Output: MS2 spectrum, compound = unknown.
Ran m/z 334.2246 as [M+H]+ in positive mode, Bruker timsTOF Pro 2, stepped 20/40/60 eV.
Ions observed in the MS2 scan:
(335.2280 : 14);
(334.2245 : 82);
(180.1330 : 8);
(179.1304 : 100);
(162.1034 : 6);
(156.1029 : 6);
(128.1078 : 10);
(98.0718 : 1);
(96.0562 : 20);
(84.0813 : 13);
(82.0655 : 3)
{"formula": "C17H27N5O2", "smiles": "CC(NC(=O)C(C)(C)C)C(=O)N1CCC(Nc2cccnn2)CC1"}
